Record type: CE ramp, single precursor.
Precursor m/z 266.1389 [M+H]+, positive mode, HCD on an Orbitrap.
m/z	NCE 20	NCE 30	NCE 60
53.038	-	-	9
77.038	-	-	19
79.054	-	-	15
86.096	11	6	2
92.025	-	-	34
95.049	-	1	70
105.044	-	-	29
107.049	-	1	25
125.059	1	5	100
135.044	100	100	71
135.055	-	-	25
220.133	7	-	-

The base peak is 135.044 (C8H7O2+) when the collision energy is low and 125.059 (C7H9O2+) when it is high.
fragments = 135.044 C8H7O2+; 125.059 C7H9O2+; 107.049 C7H7O+; 95.049 C6H7O+; 92.025 C6H4O+; 86.096 C5H12N+; 79.054 C6H7+; 77.038 C6H5+
formula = C14H19NO4
smiles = CC(C)CC(NC(=O)c1cccc(OC)c1)C(=O)O
name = N-(3-methoxybenzoyl)leucine
